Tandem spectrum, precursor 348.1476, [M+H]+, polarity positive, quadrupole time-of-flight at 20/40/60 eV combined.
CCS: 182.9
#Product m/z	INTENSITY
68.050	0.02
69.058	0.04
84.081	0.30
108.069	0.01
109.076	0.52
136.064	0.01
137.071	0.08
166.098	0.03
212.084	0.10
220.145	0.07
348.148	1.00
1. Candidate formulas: C18H22ClN3O2 (+0.8 ppm), C15H22FNO7 (+6.6 ppm), C13H22FN5O3S (-7.0 ppm); 64 CHNOPSFCl formulas within 10 ppm
2. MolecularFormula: C18H22ClN3O2
3. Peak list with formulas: 220.145 C12H18N3O+; 212.084 C11H15ClNO+; 137.071 C7H9N2O+; 109.076 C6H9N2+; 84.081 C5H10N+
4. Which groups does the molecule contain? amide, benzene ring, piperidine, pyrazole, aryl chloride
5. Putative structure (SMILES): Cc1n[nH]c(C)c1CC(=O)N1CCCC(Oc2ccccc2Cl)C1
6. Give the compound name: 1-[3-(2-chlorophenoxy)piperidin-1-yl]-2-(3,5-dimethyl-1H-pyrazol-4-yl)ethan-1-one
